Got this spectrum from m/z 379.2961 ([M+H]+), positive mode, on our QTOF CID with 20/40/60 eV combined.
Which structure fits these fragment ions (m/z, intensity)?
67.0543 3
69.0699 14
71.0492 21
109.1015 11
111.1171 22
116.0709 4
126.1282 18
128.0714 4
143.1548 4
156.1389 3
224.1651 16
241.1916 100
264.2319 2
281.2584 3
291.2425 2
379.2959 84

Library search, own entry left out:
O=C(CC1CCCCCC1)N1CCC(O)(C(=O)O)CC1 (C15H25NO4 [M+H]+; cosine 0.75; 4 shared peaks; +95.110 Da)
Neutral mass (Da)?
378.2882
So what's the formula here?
C22H38N2O3
Fragment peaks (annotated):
241.1916 C13H25N2O2+, 111.1171 C8H15+, 71.0492 C4H7O+
Present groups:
amide
Deduced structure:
CCC1CCC(C(=O)NCC2CCC(CNC(=O)C3CCCO3)CC2)CC1
